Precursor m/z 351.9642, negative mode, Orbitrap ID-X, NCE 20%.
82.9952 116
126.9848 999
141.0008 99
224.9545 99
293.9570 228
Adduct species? [M-H]-
Exact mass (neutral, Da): 352.9721
Formula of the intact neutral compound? C14H12BrNO3S
Peak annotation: 224.9545 C9H6BrO2-, 141.0008 C6H5O2S-, 126.9848 C5H3O2S-, 82.9952 C4H3S-
From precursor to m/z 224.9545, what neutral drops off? C5H5NOS
Which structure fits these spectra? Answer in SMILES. c1sccc1C(=O)OCC(=O)NCc1ccc(Br)cc1
